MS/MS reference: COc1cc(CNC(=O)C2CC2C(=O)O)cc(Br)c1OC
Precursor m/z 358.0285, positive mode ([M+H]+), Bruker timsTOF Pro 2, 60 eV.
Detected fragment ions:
strong (>30%): 77.0388 92.0257 120.0209
medium (5-30%): 107.0496 184.9603 228.9853
Collision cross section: 180.0
